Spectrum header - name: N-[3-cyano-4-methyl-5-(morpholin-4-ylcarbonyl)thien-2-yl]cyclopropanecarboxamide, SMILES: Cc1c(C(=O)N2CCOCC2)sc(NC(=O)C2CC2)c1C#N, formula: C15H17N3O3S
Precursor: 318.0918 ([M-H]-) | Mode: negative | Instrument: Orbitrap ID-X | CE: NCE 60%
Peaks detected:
BEGIN PEAKS
65.0139   81;
135.0018   93;
136.0096   65;
161.9889   32;
203.0280   48;
216.0775   52;
249.0576   100;
318.0920   38
END PEAKS
